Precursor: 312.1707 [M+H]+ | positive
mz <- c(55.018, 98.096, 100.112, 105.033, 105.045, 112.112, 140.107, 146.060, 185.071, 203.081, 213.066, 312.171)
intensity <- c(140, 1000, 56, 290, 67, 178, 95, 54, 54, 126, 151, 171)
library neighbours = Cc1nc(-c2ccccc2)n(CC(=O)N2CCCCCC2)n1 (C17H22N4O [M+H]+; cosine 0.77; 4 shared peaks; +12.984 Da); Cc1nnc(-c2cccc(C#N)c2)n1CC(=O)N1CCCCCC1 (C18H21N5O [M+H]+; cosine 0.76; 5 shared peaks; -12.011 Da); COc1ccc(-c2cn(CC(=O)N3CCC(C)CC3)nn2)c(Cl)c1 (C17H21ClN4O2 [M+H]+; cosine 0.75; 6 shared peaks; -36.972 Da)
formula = C18H21N3O2
smiles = O=c1cc(-c2ccccc2)ncn1CC(=O)N1CCCCCC1
instrument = Orbitrap ID-X
collision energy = NCE 45%
